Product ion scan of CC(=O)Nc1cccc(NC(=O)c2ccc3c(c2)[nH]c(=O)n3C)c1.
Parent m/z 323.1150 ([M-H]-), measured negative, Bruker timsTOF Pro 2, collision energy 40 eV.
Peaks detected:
w [≤ 5 %]: 107.061 / 149.071 / 293.068
m [5–30 %]: 146.048 / 175.051 / 266.081
s [> 30 %]: 132.033 / 147.056 / 281.105
